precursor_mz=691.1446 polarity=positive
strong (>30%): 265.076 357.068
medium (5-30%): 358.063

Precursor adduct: [2M+Na]+
Candidate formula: C11H18N4O4S2
Instrument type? Bruker timsTOF Pro 2
Collision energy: 60 eV
Collision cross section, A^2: 234.7
